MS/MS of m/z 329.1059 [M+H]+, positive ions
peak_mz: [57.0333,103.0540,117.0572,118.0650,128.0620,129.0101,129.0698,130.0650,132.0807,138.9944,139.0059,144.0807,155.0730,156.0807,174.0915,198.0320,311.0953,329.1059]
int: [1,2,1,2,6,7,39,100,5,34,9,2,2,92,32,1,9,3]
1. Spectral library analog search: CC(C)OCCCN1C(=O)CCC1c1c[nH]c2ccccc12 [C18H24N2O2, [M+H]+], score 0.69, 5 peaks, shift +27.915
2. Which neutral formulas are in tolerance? C13H20ClF3N2S (-0.5 ppm), C18H17ClN2O2 (+2.3 ppm), C17H17N2O3P (+2.9 ppm), C16H13FN4O3 (+4.4 ppm), C9H16N10S2 (-4.4 ppm); 34 CHNOPSFCl formulas within 5 ppm
3. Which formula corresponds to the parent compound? C18H17ClN2O2
4. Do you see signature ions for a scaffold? 130.0650 = indolylmethyl (quinolinium)
5. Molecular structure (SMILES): O=C(NC(CO)Cc1c[nH]c2ccccc12)c1ccc(Cl)cc1
6. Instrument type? Orbitrap ID-X
7. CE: NCE 20/30/60 merged
